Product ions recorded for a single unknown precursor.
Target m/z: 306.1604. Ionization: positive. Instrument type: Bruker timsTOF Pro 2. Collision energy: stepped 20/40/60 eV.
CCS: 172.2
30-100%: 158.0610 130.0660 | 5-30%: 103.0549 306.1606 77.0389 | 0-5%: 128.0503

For [M+H]+ the neutral molecule weighs 306.1604 - 1.0073 = 305.1531.
21 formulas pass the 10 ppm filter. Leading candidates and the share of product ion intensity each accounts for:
C19H19N3O +1.0 ppm, 100%
C16H20FN3O2 -2.7 ppm, 100%
C17H24NO2P -4.4 ppm, 100%
Tied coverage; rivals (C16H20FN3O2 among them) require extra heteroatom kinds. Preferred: C19H19N3O, +1.0 ppm, RDBE 12.
Product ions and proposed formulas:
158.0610 C10H8NO+, loss of C9H12N2
130.0660 C9H8N+, loss of C10H12N2O
128.0503 C9H6N+, loss of C10H14N2O
103.0549 C8H7+, loss of C11H13N3O
77.0389 C6H5+, loss of C13H15N3O; phenyl
Fragment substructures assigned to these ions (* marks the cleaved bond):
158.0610 *C(=O)c1cccc2c1ccn2C
130.0660 *c1cccc2c1ccn2C
128.0503 *c1cccc2c1ccn2C
The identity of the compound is Cn1ccc2c(C(=O)N3CCCC3c3ccccn3)cccc21, formula C19H19N3O.
